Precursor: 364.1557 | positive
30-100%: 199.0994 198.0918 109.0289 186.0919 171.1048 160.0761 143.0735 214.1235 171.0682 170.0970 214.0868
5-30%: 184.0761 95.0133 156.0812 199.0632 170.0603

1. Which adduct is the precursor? [M+H]+
2. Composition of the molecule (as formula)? C22H21NO4
3. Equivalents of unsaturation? 13
4. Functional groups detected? amide, methoxy, benzene ring, furan
5. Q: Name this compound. 6-methoxy-1-[3-(phenoxymethyl)furan-2-carbonyl]-1,2,3,4-tetrahydroquinoline
6. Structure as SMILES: c1cccc(OCc2ccoc2C(=O)N2CCCc3cc(OC)ccc32)c1
7. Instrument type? Bruker timsTOF Pro 2
8. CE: 60 eV
9. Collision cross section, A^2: 189.1
